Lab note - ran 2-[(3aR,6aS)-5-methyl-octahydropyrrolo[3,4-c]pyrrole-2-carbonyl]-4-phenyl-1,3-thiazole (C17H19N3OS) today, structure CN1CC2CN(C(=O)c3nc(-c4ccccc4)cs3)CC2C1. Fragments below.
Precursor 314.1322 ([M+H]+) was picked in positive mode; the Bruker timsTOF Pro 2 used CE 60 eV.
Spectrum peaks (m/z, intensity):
strong (>30%): 89.0391 91.0549 [C7H7+] 116.0500 133.0113 134.0180 135.0268 160.0219 [C9H6NS+] 162.0379 [C9H8NS+]
CCS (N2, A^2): 168.8
